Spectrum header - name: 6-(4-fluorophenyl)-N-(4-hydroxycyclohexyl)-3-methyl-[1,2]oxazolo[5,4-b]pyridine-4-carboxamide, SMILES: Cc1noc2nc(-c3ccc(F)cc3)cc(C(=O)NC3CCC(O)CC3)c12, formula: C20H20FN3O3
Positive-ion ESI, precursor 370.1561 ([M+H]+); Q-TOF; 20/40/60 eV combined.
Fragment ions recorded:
BIG PEAKS, over 30%:
272.084 [C14H11FN3O2+] 370.157 [C20H21FN3O3+]
MID-SIZE PEAKS, 5 to 30%:
81.071 [C6H9+] 170.041 241.042 [C13H6FN2O2+]
SMALL PEAKS, up to 5%:
79.055 150.035 158.040 172.057 176.047 200.051 213.047 [C12H6FN2O+] 254.074 [C14H9FN3O+] 255.058 [C14H8FN2O2+]
